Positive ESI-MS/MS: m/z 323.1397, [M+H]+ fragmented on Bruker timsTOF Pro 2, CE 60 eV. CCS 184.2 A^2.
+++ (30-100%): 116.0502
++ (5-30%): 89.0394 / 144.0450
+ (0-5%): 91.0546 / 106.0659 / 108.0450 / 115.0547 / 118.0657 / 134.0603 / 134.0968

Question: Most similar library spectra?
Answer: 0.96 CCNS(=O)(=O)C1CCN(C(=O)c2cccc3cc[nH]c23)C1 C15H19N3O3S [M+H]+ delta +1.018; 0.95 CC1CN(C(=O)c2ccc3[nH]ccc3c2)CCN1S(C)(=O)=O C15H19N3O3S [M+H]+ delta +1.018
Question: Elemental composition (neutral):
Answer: C19H18N2O3
Question: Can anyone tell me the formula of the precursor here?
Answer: C19H19N2O3+
Question: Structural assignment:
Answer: CC(C)(C(=O)O)c1ccc(NC(=O)c2cccc3cc[nH]c23)cc1
Question: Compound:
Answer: 2-[4-(1H-indole-7-amido)phenyl]-2-methylpropanoic acid
